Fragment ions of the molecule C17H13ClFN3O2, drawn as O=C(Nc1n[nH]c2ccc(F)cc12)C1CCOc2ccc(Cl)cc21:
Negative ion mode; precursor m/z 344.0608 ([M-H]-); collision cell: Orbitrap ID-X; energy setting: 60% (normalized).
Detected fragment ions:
95.0296:4 120.0248:23 149.0387:2 150.0464:100 167.0260:7 176.0257:39 193.0052:2
